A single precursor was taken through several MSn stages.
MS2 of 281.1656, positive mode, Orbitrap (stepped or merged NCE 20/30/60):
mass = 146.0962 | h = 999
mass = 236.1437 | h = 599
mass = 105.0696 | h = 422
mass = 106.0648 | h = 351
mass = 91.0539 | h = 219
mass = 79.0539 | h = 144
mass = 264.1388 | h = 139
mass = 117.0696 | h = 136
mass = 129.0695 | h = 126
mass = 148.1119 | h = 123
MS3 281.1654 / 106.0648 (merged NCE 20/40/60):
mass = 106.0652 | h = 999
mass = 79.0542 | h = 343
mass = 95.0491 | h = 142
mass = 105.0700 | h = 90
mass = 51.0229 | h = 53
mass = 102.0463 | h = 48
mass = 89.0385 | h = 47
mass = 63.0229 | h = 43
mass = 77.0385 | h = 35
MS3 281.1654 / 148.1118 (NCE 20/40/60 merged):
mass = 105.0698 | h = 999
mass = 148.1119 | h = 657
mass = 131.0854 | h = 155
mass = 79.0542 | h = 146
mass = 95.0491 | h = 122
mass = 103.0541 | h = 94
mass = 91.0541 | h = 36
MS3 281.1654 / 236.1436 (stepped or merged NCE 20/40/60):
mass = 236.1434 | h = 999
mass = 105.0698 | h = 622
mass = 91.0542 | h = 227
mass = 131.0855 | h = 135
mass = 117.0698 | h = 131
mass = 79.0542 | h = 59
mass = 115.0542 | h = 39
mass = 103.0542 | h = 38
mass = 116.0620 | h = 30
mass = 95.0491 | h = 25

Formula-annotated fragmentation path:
C18H21N2O+, minus C11H13NO gives C7H8N+
C18H21N2O+, minus C8H7NO gives C10H14N+
C18H21N2O+, minus CH3NO gives C17H18N+
1. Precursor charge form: [M+H]+
2. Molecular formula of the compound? C18H20N2O
3. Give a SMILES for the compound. NC(C(=O)N1CCCc2ccccc2C1)c1ccccc1
